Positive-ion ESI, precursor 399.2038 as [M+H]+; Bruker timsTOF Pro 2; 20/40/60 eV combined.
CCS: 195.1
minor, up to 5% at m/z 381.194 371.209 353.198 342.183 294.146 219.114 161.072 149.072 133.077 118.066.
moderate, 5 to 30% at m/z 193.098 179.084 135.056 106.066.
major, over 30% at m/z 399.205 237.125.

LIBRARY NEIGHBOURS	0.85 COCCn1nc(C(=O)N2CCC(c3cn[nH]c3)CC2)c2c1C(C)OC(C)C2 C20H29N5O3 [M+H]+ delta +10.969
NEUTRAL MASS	398.1954
CANDIDATE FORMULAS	C20H34Cl2F2O (+2.6 ppm), C21H26N4O4 (+2.8 ppm), C18H32F2O5S (+6.7 ppm); 87 CHNOPSFCl formulas within 10 ppm
FORMULA	C21H26N4O4
RDBE	11
SMILES	COCCn1nc(C(=O)N2CC(=O)Nc3ccccc3C2)c2c1C(C)OC(C)C2
